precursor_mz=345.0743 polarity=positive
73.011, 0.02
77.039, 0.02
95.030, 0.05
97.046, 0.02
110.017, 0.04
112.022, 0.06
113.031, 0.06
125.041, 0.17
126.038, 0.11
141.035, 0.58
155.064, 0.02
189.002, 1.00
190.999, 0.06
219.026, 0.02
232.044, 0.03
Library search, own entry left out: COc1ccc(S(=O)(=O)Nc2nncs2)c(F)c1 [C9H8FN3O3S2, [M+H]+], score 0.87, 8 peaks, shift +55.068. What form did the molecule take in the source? [M+H]+. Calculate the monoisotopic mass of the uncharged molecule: 344.0665. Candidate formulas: C14H17FN2O3S2 (+1.6 ppm), C16H16Cl2F2N2 (+3.4 ppm), C17H13F5S (+3.5 ppm), C9H17F4O7P (+6.5 ppm), C11H18ClF5O2S (+9.9 ppm); 119 CHNOPSFCl formulas within 10 ppm. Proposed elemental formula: C14H17FN2O3S2. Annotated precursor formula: C14H18FN2O3S2+. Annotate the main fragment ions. 189.002 C7H6FO3S+, 125.041 C7H6FO+, 112.022 C5H6NS+, 110.017 C6H3FO+, 95.030 C6H4F+. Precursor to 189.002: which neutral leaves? C7H12N2S. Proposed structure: COc1ccc(S(=O)(=O)N(C)CCc2ncc(C)s2)c(F)c1. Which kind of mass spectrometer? Bruker timsTOF Pro 2. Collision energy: 40 eV. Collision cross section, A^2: 172.6.
